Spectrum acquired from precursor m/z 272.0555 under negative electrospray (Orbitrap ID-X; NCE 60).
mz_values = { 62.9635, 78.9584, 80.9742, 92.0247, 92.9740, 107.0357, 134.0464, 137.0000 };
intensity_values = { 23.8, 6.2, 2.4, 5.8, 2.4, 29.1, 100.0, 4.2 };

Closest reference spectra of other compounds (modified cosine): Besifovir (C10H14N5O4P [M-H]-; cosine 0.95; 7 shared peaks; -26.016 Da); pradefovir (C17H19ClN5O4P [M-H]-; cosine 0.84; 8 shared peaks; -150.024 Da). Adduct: [M-H]-. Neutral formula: C8H12N5O4P. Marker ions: 78.9584 = metaphosphate. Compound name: Adefovir. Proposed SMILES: OP(=O)(O)COCCn1cnc2c(N)ncnc21.
